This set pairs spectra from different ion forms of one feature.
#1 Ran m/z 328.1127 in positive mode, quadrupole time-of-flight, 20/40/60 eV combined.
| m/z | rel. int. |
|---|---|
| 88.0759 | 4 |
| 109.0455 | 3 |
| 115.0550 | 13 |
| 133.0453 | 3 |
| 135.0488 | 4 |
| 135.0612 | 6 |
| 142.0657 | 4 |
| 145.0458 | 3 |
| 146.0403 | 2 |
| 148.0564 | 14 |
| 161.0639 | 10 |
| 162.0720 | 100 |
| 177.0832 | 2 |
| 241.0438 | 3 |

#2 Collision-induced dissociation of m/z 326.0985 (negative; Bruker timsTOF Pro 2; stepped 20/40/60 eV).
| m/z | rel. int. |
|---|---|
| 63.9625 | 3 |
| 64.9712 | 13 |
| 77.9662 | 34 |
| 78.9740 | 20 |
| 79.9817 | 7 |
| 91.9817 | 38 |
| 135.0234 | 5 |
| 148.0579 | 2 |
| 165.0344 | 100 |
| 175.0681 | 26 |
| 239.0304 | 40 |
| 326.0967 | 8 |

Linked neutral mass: 327.1054 from 328.1127 as [M+H]+, 327.1058 from 326.0985 as [M-H]-
Formula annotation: C14H18FN3O3S. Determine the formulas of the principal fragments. from the [M+H]+ precursor, 241.0438 C10H10FN2O2S+; 162.0720 C10H9FN+; 148.0564 C9H7FN+; 88.0759 C4H10NO+. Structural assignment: O=S(=O)(NCCc1c[nH]c2cc(F)ccc12)N1CCOCC1. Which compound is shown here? N-[2-(6-fluoro-1H-indol-3-yl)ethyl]morpholine-4-sulfonamide.
